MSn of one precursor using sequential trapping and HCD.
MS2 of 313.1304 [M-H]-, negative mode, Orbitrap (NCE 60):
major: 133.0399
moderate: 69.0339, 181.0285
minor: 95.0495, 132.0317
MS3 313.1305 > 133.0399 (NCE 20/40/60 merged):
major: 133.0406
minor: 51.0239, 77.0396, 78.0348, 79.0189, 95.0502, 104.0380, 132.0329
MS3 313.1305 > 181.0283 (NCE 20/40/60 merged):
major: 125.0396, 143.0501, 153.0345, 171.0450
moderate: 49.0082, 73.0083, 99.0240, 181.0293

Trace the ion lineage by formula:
C16H17N4O3- -(C9H12N2O2)-> C7H5N2O-
Question: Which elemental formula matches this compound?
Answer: C16H18N4O3
Question: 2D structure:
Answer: Cc1noc(C)c1CC(=O)NCCn1cc(-c2ccoc2)cn1
